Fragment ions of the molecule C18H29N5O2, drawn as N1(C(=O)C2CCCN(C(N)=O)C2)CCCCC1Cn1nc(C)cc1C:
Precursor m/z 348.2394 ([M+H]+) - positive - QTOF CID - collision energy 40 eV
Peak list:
{331.212 <2> [C18H27N4O2+], 301.201 <3> [C17H25N4O+], 252.171 <46> [C13H22N3O2+], 235.144 <19> [C13H19N2O2+], 220.144 <12> [C12H18N3O+], 209.165 <25> [C12H21N2O+], 194.165 <7> [C11H20N3+], 178.123 <6> [C11H16NO+], 166.123 <48> [C10H16NO+], 154.122 <2> [C9H16NO+], 98.097 <100> [C6H12N+], 96.081 <3> [C6H10N+]}
